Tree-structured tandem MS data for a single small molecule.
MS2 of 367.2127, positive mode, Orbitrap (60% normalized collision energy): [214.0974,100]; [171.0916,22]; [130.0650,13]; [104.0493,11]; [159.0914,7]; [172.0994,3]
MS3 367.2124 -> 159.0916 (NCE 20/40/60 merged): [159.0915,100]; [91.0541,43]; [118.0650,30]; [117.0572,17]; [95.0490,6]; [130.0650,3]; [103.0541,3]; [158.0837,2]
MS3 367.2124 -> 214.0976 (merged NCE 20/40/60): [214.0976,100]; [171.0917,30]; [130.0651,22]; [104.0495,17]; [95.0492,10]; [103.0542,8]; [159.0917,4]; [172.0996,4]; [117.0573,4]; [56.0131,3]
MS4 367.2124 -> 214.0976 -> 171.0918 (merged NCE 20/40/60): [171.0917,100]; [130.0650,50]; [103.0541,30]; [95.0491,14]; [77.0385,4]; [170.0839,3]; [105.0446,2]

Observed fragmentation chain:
C21H27N4O2+ -(C11H16N2O2)-> C10H11N2+
C21H27N4O2+ -(C9H15NO)-> C12H12N3O+ -(CHNO)-> C11H11N2+
1. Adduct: [M+H]+
2. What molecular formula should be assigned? C21H26N4O2
3. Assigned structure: COC1C2CC3CN(C(=O)NCc4cnc(C)n4-c4ccccc4)C1C3C2
